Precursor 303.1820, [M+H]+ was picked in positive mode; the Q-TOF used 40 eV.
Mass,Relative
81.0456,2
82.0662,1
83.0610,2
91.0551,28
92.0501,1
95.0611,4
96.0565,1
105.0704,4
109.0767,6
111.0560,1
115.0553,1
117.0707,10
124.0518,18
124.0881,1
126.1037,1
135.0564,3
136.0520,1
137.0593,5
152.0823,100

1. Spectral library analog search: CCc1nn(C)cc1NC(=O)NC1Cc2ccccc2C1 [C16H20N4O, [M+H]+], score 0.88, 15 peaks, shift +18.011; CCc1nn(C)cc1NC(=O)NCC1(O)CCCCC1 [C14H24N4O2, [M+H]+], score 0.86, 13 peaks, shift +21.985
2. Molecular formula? C16H22N4O2
3. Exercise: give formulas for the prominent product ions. 152.0823 C7H10N3O+; 124.0518 C5H6N3O+; 117.0707 C9H9+; 109.0767 C6H9N2+; 91.0551 C7H7+
4. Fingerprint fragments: 91.0551 = benzyl/tropylium
5. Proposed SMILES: CCc1nn(C)cc1NC(=O)NC(CO)Cc1ccccc1
